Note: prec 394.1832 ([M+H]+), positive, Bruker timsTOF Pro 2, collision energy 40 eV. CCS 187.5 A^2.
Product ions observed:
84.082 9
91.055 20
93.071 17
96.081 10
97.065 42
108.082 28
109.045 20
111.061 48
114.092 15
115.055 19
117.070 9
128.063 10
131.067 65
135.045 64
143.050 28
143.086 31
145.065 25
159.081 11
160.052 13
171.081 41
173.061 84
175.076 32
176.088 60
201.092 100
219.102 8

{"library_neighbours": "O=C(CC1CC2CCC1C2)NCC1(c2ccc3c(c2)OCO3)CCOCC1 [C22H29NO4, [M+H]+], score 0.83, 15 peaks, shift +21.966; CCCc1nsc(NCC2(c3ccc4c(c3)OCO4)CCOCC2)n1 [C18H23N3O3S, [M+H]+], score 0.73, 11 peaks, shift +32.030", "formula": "C21H25F2NO4", "fragments": "176.088 C8H12F2NO+; 160.052 C10H8O2+; 145.065 C10H9O+; 143.086 C8H12FO+; 131.067 C7H9F2+; 114.092 C6H12NO+; 109.045 C7H6F+; 97.065 C6H9O+", "smiles": "O=C(NCC1(c2ccc3c(c2)OCO3)CCOCC1)C1CCCC2C1C2(F)F", "name": "N-{[4-(1,3-dioxaindan-5-yl)oxan-4-yl]methyl}-7,7-difluorobicyclo[4.1.0]heptane-2-carboxamide"}
